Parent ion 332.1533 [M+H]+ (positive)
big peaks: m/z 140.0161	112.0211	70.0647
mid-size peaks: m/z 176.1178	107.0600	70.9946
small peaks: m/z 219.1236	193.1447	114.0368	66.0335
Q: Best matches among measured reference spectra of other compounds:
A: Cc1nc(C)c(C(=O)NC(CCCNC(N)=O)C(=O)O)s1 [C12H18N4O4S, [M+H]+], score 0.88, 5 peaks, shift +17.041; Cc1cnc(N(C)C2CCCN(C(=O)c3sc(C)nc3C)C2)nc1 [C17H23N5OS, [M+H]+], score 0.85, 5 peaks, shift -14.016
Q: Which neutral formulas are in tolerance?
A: C16H21N5OS (-2.0 ppm), C15H25NO5S (+2.1 ppm), C10H20F3N5O4 (-2.2 ppm), C10H26ClN5O3S (+4.6 ppm); 20 CHNOPSFCl formulas within 5 ppm
Q: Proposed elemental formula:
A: C16H21N5OS
Q: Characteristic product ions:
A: 70.0647 = pyrrolinium (proline/pyrrolidine immonium)
Q: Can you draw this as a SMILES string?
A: n1c(N2CCCC2)cc(C)nc1CNC(=O)c1sc(C)nc1C
Q: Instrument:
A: Orbitrap ID-X
Q: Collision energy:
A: 60% (normalized)
